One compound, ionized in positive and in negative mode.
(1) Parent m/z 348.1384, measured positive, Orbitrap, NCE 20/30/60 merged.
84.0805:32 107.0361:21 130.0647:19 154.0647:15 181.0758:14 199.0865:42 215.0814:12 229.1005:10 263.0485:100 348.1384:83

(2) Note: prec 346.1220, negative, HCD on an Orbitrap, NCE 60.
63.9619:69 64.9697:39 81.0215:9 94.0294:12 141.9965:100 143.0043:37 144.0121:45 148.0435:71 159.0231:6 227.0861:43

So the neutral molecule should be 347.1311 from 348.1384 as [M+H]+; 347.1293 from 346.1220 as [M-H]-.
Formula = C17H21N3O3S
Fragments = from the [M-H]- precursor, 227.0861 C10H15N2O2S-, 148.0435 C5H10NO2S-, 144.0121 C5H6NO2S-, 141.9965 C5H4NO2S-, 63.9619 O2S-
Name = 1-METHYL-N-PHENYL-4-(PIPERIDINE-1-SULFONYL)-1H-PYRROLE-2-CARBOXAMIDE
Smiles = Cn1cc(S(=O)(=O)N2CCCCC2)cc1C(=O)Nc1ccccc1
